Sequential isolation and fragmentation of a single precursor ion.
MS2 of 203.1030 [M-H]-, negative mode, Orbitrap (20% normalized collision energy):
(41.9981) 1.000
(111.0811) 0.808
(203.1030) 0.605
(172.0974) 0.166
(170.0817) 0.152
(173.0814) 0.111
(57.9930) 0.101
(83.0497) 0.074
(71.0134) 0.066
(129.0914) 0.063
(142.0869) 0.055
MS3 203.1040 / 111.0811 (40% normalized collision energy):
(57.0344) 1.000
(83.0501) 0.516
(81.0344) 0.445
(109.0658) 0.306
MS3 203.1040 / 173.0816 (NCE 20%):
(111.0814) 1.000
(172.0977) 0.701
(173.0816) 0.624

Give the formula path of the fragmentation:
C8H15N2O4-, minus CH4N2O3 gives C7H11O-
C8H15N2O4-, minus H2N2 gives C8H13O4-
Question: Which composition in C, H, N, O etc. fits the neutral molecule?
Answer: C8H16N2O4
Question: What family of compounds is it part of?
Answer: Organic acids and derivatives > Carboxylic acids and derivatives > Carboxylic acid derivatives
Question: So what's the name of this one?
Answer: Suberohydroxamic acid
Question: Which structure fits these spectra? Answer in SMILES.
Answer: O=C(CCCCCCC(=O)NO)NO
